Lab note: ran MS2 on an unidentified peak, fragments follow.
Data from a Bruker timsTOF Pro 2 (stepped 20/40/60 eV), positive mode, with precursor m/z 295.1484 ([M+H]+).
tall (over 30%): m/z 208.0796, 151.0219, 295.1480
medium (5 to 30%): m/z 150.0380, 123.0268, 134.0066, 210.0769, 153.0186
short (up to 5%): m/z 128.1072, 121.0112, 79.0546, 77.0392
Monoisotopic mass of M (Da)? 294.1402. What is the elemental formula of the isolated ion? C15H23N2O2S+. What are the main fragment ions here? 208.0796 C11H14NOS+, 151.0219 C8H7OS+, 150.0380 C8H8NS+, 134.0066 C7H4NS+, 123.0268 C7H7S+. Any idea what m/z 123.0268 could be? C7H7S+. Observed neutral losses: C4H9NO (morpholine) to 208.0796. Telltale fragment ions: 77.0392 = phenyl. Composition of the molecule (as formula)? C15H22N2O2S. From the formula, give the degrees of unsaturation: 6. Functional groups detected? amide, tertiary amine, thioether, benzene ring, morpholine. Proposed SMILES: CSc1ccccc1C(=O)NCC(C)N1CCOCC1.
